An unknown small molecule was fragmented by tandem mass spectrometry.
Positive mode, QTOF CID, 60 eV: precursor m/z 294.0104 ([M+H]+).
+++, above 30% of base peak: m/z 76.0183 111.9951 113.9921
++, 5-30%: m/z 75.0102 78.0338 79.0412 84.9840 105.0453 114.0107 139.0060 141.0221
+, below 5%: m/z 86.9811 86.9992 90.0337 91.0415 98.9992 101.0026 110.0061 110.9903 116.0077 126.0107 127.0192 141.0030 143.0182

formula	C12H8ClN3O2S
smiles	O=c1oc(-c2cccs2)nn1Cc1ccc(Cl)cn1
